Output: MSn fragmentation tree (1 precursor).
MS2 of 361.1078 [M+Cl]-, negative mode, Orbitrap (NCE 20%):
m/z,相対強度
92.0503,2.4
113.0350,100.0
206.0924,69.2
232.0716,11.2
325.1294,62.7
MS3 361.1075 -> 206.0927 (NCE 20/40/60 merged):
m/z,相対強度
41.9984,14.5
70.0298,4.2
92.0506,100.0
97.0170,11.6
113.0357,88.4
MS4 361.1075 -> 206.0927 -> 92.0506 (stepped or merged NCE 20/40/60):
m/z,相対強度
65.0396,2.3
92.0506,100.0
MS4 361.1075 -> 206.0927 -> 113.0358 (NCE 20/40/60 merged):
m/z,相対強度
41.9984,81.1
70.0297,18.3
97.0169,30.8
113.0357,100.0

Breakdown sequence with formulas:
C17H18ClN4O3- -(C7H6ClNO)-> C10H12N3O2- -(C4H6N2O2)-> C6H6N-
C17H18ClN4O3- -(C7H6ClNO)-> C10H12N3O2- -(C6H7N)-> C4H5N2O2-
1. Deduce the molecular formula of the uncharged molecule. C17H18N4O3
2. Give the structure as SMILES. O=C(CCC(=O)Nc1ccccc1)NNC(=O)Nc1ccccc1
3. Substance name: 2-(4-anilino-4-oxobutanoyl)-N-phenylhydrazinecarboxamide
